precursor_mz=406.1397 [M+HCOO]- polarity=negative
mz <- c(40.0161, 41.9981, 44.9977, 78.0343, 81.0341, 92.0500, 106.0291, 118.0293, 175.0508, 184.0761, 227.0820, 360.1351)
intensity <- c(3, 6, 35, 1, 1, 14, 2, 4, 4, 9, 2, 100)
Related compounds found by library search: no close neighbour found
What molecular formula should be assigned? C21H19N3O3
Annotate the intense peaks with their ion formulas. 360.1351 C21H18N3O3-, 184.0761 C12H10NO-, 175.0508 C9H7N2O2-, 118.0293 C7H4NO-, 92.0500 C6H6N-, 41.9981 CNO-
Structurally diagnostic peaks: 41.9981 = cyanate
Suggested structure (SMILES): CNC(=O)c1cccc(NC(=O)c2nc(-c3ccccc3)oc2C2CC2)c1
MS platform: Orbitrap ID-X
Energy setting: NCE 15/20/60 merged
